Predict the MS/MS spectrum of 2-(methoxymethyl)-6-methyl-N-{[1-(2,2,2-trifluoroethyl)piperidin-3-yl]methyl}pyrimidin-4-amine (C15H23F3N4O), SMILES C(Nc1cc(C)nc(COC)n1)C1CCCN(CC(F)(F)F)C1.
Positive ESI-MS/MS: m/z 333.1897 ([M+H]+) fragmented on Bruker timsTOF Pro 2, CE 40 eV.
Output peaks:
ProductMz  abundance  assignment
107.0609  18  C6H7N2+
126.0530  100  C4H7F3N+
136.0874  19  C7H10N3+
139.0871  48  C7H11N2O+
166.0956  50  C8H12N3O+
178.0842  97  C8H11F3N+
180.1001  55  C8H13F3N+
333.1901  95  C15H24F3N4O+
